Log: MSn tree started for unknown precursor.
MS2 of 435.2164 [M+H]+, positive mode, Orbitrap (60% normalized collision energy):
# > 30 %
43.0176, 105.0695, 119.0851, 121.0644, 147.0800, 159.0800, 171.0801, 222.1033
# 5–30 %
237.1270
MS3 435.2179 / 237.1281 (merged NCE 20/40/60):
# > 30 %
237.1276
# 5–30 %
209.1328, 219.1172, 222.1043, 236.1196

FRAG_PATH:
C24H32FO6+, minus C10H14O4 gives C14H18FO2+
{"formula": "C24H31FO6", "class": "Pregnane steroids", "smiles": "CC(=O)OCC(=O)C1(O)C(C)CC2C3CCC4=CC(=O)C=CC4(C)C3(F)C(O)CC21C", "name": "Dexamethasone acetate"}
